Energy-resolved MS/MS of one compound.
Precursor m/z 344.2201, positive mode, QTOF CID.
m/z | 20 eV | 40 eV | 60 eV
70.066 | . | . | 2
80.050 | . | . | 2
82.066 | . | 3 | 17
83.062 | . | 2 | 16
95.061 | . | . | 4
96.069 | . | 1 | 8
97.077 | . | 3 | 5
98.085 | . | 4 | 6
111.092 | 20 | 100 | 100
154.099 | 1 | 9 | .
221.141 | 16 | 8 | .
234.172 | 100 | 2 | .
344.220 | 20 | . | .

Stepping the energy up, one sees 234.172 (C12H20N5+) lose its lead to 111.092 (C6H11N2+).
{"adduct": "[M+H]+", "fragments": "234.172 C12H20N5+, 221.141 C11H17N4O+, 111.092 C6H11N2+, 82.066 C5H8N+", "formula": "C17H25N7O", "smiles": "Cc1nnc(CN2CCN(C)C(c3nc(C4CC4)no3)C2)n1C1CC1"}
